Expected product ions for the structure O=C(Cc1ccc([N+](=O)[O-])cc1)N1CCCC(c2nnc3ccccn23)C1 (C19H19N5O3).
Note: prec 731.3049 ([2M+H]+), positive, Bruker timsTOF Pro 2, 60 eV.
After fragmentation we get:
1) {174.103, 3} [C10H12N3+]
2) {203.129, 17} [C11H15N4+]
3) {366.156, 100} [C19H20N5O3+]
CCS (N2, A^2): 242.7
